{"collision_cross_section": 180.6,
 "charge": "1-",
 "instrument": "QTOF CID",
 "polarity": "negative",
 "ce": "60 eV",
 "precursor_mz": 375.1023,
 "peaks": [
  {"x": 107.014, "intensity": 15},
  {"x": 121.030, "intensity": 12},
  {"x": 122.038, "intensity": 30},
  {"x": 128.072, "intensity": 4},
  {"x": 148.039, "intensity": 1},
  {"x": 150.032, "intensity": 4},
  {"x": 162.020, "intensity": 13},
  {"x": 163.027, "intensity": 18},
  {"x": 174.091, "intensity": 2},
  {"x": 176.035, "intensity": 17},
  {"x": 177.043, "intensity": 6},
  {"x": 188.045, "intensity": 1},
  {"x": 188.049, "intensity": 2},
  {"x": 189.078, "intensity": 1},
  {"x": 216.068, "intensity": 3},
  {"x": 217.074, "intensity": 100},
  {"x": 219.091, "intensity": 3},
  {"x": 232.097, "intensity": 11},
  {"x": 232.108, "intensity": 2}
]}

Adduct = [M-H]-
Neutral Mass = 376.1093
Precursor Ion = C18H19N2O5S-
Fragments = 217.074 C12H11NO3-, 163.027 C8H5NO3-, 122.038 C7H6O2-
Formula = C18H20N2O5S
Smiles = COc1cc(C(=O)N2CCC(C(=O)O)CC2)ccc1OCc1cscn1
